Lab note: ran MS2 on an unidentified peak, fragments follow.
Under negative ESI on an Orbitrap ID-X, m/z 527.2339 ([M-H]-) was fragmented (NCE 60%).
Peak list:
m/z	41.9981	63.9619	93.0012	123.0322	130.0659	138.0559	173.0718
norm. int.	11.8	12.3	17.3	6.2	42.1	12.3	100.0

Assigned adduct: [M-H]-. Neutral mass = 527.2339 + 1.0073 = 528.2412 Da.
Taking C27H36N4O5S from the 163 candidates at 5 ppm (+1.0 ppm error, RDBE 12).
Given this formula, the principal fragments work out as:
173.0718 C10H9N2O-, loss of C17H26N2O4S
138.0559 C7H8NO2-, loss of C20H27N3O3S
130.0659 C9H8N-, loss of C18H27N3O5S
93.0012 C2H5O2S-, loss of C25H30N4O3
63.9619 O2S-, loss of C27H35N4O3
41.9981 CNO-, loss of C26H35N3O4S; cyanate
Class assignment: Organoheterocyclic compounds > Indoles and derivatives > Indolecarboxylic acids and derivatives
All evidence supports C27H36N4O5S with the connectivity CCS(=O)(=O)N1CCC(C(C)n2c(C)c(C(=O)NCc3c(OC)cc(C)[nH]c3=O)c3ccccc32)CC1.
